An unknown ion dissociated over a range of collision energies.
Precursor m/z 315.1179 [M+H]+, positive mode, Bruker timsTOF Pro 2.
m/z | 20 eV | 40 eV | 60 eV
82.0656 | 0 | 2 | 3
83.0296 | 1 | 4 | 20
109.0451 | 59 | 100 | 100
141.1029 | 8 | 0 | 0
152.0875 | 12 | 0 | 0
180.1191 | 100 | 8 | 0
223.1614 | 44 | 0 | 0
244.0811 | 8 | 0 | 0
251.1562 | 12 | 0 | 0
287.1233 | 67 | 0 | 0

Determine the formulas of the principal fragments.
287.1233 C13H20FN2O2S+, 109.0451 C7H6F+
Based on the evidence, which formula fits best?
C14H19FN2O3S
Report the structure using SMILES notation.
O=S(=O)(Cc1cccc(F)c1)N1CCCNC(=O)C1CC
